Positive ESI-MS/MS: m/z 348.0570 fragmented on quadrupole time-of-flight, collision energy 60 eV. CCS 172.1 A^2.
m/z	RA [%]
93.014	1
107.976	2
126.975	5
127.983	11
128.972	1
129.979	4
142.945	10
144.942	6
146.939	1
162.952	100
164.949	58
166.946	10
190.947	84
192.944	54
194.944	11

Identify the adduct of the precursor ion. [M+H]+
Give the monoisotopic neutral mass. 347.0491
Neutral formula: C15H16Cl2FNO3
What's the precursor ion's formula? C15H17Cl2FNO3+
What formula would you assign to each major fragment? 190.947 C7H2Cl2FO+; 162.952 C6H2Cl2F+; 127.983 C6H2ClF+
Determine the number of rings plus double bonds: 7
Translate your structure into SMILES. CCOC(=O)C1CCCN(C(=O)c2cc(F)c(Cl)cc2Cl)C1
